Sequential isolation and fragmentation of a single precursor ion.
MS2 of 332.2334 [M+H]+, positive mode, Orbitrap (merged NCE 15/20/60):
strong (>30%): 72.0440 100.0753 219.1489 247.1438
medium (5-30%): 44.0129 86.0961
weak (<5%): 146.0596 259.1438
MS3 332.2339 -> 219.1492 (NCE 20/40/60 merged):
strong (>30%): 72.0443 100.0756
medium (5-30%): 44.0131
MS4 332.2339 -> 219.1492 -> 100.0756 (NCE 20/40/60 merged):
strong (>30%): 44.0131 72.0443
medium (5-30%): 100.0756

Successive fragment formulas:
C19H30N3O2+ -(C6H11NO)-> C13H19N2O+ -(C8H9N)-> C5H10NO+
Based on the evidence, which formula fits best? C19H29N3O2
Canonical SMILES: C(=O)(NC(Cc1ccccc1)C(=O)N1CCCCC1)N(CC)CC
